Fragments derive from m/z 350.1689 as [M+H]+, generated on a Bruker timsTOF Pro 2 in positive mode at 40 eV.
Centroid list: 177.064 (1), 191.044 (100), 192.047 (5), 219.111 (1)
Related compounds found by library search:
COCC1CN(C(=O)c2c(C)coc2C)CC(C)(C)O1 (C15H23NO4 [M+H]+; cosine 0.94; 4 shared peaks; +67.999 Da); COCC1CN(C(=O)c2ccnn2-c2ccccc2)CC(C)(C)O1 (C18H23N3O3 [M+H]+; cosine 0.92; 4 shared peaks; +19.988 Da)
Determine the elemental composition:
C15H22F3N3O3
Which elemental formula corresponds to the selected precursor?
C15H23F3N3O3+
Number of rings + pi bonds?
5
What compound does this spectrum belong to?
6-(methoxymethyl)-2,2-dimethyl-4-[3-methyl-1-(2,2,2-trifluoroethyl)-1H-pyrazole-4-carbonyl]morpholine
Compound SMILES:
CC1(C)CN(C(=O)c2cn(CC(F)(F)F)nc2C)CC(COC)O1
